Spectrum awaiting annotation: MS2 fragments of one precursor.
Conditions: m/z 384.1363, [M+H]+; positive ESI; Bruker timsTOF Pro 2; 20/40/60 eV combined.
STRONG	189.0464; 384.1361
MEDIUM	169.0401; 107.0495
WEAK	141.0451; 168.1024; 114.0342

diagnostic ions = 107.0495 = hydroxybenzyl
formula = C20H18FN3O4
rdbe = 13
groups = amide, phenol, alcohol, benzene ring, pyridine, aryl fluoride
smiles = O=C(Nc1cnc2c(F)cccc2c1)C(=O)NC(CO)Cc1ccc(O)cc1
